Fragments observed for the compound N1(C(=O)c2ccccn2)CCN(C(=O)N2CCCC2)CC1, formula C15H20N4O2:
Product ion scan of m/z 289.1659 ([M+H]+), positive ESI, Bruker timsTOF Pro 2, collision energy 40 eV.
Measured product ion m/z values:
218.0926 63
106.0297 271
98.0607 999
78.0341 578
70.0658 37
